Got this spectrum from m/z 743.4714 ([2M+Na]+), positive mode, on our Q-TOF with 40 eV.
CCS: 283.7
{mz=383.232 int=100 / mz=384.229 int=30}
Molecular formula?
C21H32N2O3
